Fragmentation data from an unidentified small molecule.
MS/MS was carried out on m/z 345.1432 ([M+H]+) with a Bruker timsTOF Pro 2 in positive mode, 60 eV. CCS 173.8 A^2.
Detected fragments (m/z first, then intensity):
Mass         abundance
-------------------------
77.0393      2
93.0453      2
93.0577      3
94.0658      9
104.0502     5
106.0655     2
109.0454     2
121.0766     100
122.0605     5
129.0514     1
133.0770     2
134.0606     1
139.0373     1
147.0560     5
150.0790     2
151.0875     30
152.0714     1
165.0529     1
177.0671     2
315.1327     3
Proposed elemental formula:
C16H19F3N2O3
Proposed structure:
O=C(CCC1CCC(C(F)(F)F)O1)Nc1cnc2c(c1)COCC2
Name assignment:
rac-N-{5H,7H,8H-pyrano[4,3-b]pyridin-3-yl}-3-[(2R,5S)-5-(trifluoromethyl)oxolan-2-yl]propanamide
